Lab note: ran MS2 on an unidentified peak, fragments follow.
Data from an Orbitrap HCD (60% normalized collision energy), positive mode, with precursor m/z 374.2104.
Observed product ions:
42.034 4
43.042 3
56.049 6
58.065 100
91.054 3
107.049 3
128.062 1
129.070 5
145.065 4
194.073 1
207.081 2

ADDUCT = [M+H]+
FORMULA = C25H27NO2
SMILES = CCC(=C(c1ccc(O)cc1)c1ccc(OCCNC)cc1)c1ccccc1
NAME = Endoxifen
REPORTED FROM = Homo sapiens
